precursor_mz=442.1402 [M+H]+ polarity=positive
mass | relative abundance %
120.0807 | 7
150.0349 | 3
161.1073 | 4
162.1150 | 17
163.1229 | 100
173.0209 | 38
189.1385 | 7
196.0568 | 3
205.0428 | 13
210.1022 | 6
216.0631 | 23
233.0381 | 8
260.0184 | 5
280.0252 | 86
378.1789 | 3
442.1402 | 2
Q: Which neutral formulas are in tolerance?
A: C19H33Cl2NO2S2 (-0.1 ppm), C20H22F3N3O3S (-1.1 ppm), C14H27ClF3N3O5S (+3.9 ppm); 123 CHNOPSFCl formulas within 5 ppm
Q: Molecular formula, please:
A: C20H22F3N3O3S
Q: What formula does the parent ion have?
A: C20H23F3N3O3S+
Q: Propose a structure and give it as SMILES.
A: O=C(NCCS(=O)(=O)N1CCN(c2ccccc2)CC1)c1ccccc1C(F)(F)F
Q: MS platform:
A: Orbitrap ID-X
Q: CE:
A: NCE 30
